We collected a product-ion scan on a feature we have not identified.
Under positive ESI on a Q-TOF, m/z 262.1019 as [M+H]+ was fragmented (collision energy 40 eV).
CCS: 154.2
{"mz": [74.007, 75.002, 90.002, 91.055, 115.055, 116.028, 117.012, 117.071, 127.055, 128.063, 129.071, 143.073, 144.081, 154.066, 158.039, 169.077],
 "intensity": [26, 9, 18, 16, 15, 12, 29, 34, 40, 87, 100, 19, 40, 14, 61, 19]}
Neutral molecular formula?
C13H15N3OS
Give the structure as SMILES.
Cc1nsc(N2CC(O)CC2c2ccccc2)n1
